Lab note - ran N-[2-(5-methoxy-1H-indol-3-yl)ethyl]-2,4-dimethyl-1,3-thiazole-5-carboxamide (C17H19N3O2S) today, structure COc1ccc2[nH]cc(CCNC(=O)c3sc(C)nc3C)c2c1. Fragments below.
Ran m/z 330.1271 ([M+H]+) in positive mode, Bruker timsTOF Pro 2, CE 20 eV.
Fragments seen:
174.092; 100 [C11H12NO+] | 330.127; 77 [C17H20N3O2S+] | 140.017; 74 [C6H6NOS+] | 313.101; 22 [C17H17N2O2S+] | 217.097; 5 [C12H13N2O2+] | 114.038; 5 [C5H8NS+] | 169.044; 3 [C7H9N2OS+] | 200.073; 2
Collision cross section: 170.4
